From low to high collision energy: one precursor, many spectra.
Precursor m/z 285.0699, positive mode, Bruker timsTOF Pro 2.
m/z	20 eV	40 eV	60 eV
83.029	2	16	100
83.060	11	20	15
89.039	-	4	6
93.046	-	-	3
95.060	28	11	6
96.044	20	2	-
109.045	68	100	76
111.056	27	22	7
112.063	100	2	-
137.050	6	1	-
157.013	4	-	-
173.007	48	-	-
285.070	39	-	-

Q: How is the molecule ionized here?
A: [M+H]+
Q: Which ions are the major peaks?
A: 173.007 C7H6FO2S+, 112.063 C5H8N2O+, 111.056 C5H7N2O+, 109.045 C7H6F+, 96.044 C5H6NO+, 95.060 C5H7N2+, 83.060 C4H7N2+
Q: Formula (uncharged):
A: C12H13FN2O3S
Q: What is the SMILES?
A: Cc1cc(F)cc(S(=O)(=O)NCCc2cnoc2)c1
